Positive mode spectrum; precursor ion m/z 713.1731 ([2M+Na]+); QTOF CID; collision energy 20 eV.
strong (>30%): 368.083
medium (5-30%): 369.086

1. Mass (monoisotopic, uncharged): 345.0925
2. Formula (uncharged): C17H13F2N3O3
